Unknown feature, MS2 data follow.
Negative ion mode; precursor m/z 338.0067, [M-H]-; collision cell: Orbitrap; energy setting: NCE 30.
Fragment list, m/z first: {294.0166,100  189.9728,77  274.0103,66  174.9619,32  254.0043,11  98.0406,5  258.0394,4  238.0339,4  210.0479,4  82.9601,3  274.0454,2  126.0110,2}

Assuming [M-H]-, subtracting the adduct gives 338.0067 + 1.0073 = 339.0140 Da for the neutral.
Against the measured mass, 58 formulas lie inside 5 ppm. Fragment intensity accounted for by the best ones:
C8H17Cl2FN3O2PS -0.1 ppm, 100%
C11H12F2NO5PS -0.6 ppm, 100%
C12H12ClF2NO4S -1.1 ppm, 100%
Tied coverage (C12H12ClF2NO4S / C11H12F2NO5PS). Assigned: C12H12ClF2NO4S | -1.1 ppm | RDBE 6
Working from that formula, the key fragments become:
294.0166 C11H11ClF2NO2S-, loss of carbon dioxide (CO2)
274.0103 C11H10ClFNO2S-, loss of CHFO2
258.0394 C11H10F2NO2S-, loss of CHClO2
254.0043 C11H9ClNO2S-, loss of CH2F2O2
98.0406 C5H5FN-, loss of C7H6ClFO4S
Record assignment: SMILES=O=C(O)c1ccc(S(=O)(=O)NC2CCC(F)(F)C2)c(Cl)c1; formula=C12H12ClF2NO4S
